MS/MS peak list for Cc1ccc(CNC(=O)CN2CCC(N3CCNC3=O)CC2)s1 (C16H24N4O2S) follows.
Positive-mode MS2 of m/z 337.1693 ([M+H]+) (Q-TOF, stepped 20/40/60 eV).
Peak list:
67.054, 22 <C5H7+> | 77.039, 53 <C6H5+> | 78.046, 38 <C6H6+> | 85.040, 21 <C3H5N2O+> | 96.081, 70 <C6H10N+> | 111.027, 999 <C6H7S+> | 113.023, 51 | 125.072, 25 <C6H9N2O+>
139.087, 286 <C7H11N2O+> | 182.129, 134 <C9H16N3O+> | 227.151, 78 <C10H19N4O2+> | 239.151, 26 <C11H19N4O2+> | 337.170, 516 <C16H25N4O2S+>
Ion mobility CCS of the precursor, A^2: 184.5
